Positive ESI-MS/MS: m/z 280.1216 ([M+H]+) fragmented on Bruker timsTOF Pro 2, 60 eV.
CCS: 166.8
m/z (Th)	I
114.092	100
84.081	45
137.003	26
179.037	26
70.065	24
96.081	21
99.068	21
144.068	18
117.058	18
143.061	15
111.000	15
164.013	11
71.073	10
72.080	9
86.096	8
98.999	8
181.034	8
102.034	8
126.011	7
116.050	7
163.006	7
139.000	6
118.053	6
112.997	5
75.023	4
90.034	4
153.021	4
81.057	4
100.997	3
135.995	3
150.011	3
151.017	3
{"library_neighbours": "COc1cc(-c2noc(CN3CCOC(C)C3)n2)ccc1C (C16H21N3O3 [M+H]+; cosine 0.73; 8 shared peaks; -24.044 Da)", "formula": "C14H18ClN3O", "fragments": "179.037 C9H8ClN2+; 114.092 C6H12NO+; 96.081 C6H10N+; 84.081 C5H10N+; 70.065 C4H8N+", "smiles": "CC1CN(Cc2nc3cc(Cl)ccc3n2C)CCO1"}
